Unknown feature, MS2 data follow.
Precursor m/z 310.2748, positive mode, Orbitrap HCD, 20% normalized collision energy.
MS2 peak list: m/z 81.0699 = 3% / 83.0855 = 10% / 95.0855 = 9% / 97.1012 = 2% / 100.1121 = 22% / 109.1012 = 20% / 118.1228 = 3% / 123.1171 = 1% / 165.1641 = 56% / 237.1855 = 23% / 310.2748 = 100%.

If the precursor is [M+H]+, then M = 310.2748 - 1.0073 = 309.2675 Da.
Just C19H35NO2 matches inside 5 ppm; mass error +2.4 ppm, RDBE 3.
Main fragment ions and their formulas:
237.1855 C15H25O2+, loss of diethylamine (C4H11N)
165.1641 C12H21+, loss of C7H15NO2
109.1012 C8H13+, loss of C11H23NO2
100.1121 C6H14N+, loss of C13H22O2
83.0855 C6H11+, loss of C13H25NO2
Observed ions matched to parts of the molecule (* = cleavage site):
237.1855 *CCOC(=O)C1(C2CCCCC2)CCCCC1
165.1641 *C1(C2CCCCC2)CCCCC1
100.1121 *CCN(CC)CC
83.0855 *C1CCCCC1
What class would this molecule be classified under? Carboxylic acid derivatives
What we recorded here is dicyclomine, with formula C19H35NO2 and SMILES O(CCN(CC)CC)C(=O)C1(C2CCCCC2)CCCCC1.
